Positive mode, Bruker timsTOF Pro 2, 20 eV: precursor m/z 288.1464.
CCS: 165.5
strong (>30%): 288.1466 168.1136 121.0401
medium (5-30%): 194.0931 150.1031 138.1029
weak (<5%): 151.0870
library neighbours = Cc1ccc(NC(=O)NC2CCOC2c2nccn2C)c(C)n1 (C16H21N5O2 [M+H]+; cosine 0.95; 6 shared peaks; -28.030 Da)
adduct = [M+H]+
candidate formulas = C9H20F3N5S (-0.1 ppm), C14H17N5O2 (+3.1 ppm), C9H18ClN9 (+6.1 ppm), C9H23FN3O4P (-6.6 ppm), C10H23ClFN3O3 (-7.2 ppm); 18 CHNOPSFCl formulas within 10 ppm
formula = C14H17N5O2
precursor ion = C14H18N5O2+
fragments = 194.0931 C9H12N3O2+, 168.1136 C8H14N3O+, 150.1031 C8H12N3+, 138.1029 C7H12N3+, 121.0401 C6H5N2O+
smiles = Cn1ccnc1C1OCCC1NC(=O)Nc1cccnc1
name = 3-[(2S,3S)-2-(1-methyl-1H-imidazol-2-yl)oxolan-3-yl]-1-(pyridin-3-yl)urea
